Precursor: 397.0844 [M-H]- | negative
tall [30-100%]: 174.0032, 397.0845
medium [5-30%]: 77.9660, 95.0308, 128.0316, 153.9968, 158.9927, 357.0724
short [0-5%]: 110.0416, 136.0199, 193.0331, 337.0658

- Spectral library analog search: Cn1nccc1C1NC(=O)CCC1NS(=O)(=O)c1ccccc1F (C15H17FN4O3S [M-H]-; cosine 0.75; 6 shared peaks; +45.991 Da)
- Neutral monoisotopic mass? 398.0912
- Candidate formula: C18H17F3N2O3S
- Give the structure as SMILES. O=C(Nc1cccc(F)c1F)C1CCN(S(=O)(=O)c2ccccc2F)CC1
- Instrument: Bruker timsTOF Pro 2
- Collision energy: stepped 20/40/60 eV
- CCS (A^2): 181.3
